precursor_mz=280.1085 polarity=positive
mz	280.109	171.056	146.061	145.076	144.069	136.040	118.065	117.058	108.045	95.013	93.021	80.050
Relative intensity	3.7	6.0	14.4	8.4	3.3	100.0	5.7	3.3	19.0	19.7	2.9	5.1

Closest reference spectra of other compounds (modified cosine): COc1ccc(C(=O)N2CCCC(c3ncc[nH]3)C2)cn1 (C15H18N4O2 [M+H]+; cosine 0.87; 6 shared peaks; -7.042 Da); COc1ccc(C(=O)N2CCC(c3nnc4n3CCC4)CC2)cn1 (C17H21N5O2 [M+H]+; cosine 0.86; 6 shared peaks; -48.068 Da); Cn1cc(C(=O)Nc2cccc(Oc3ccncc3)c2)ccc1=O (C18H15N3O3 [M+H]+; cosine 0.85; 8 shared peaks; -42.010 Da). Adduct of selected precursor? [M+H]+. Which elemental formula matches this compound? C16H13N3O2. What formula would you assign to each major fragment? 171.056 C10H7N2O+, 145.076 C9H9N2+, 136.040 C7H6NO2+, 108.045 C6H6NO+, 80.050 C5H6N+. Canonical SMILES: COc1ccc(C(=O)Nc2cncc3ccccc23)cn1. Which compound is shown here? N-(isoquinolin-4-yl)-6-methoxypyridine-3-carboxamide. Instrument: Bruker timsTOF Pro 2. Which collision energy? 40 eV. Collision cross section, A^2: 167.4.
